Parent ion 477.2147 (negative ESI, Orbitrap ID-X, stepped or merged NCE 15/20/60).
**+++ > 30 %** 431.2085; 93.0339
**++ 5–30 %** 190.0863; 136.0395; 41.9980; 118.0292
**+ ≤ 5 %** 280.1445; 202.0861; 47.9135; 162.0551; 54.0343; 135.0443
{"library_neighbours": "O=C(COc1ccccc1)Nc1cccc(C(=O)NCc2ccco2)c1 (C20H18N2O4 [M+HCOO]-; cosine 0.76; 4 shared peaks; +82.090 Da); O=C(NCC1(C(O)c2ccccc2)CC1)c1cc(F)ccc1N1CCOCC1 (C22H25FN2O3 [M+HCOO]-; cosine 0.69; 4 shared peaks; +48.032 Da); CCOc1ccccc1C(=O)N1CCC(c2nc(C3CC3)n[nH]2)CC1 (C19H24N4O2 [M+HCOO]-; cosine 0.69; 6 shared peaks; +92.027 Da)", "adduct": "[M+HCOO]-", "neutral_mass": "432.2161", "formula": "C25H28N4O3", "fragments": "431.2085 C25H27N4O3-, 118.0292 C7H4NO-, 41.9980 CNO-", "diagnostic_ions": "41.9980 = cyanate", "smiles": "COc1ccccc1C(=O)NC1CCN(C(=O)c2cc(-c3ccc(C)cc3C)n[nH]2)CC1"}
